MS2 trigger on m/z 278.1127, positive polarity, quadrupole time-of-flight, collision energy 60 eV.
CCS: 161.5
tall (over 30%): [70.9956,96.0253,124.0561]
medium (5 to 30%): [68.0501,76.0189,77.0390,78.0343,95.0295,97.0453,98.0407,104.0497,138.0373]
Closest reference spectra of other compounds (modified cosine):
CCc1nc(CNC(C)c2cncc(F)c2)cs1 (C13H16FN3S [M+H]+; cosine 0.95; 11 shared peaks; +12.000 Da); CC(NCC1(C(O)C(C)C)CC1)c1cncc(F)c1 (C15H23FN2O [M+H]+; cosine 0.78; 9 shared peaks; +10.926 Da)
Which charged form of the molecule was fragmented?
[M+H]+
What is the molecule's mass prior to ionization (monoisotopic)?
277.1049
Formula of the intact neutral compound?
C14H16FN3S
To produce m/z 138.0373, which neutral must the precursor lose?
C7H9FN2
Connectivity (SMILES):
CC(NCc1csc(C2CC2)n1)c1cncc(F)c1
